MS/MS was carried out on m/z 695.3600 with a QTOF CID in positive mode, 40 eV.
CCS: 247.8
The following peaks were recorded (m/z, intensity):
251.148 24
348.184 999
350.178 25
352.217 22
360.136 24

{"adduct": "[2M+H]+", "formula": "C17H22FN5O2", "rdbe": "9"}
